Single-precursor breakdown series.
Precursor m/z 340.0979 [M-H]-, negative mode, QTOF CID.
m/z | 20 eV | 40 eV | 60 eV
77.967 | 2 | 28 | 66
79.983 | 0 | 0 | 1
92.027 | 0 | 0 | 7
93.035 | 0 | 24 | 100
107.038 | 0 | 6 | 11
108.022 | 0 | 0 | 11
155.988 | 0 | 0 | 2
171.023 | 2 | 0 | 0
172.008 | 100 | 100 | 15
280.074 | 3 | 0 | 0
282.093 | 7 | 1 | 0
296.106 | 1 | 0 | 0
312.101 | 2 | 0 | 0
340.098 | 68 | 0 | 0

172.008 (C6H6NO3S-) dominates at low energy and 93.035 (C6H5O-) at high energy.
{"fragments": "172.008 C6H6NO3S-; 107.038 C6H5NO-; 93.035 C6H5O-; 77.967 NO2S-", "formula": "C14H19N3O5S", "name": "N-(2-oxoazepan-3-yl)-2-(4-sulfamoylphenoxy)acetamide", "smiles": "NS(=O)(=O)c1ccc(OCC(=O)NC2CCCCNC2=O)cc1"}
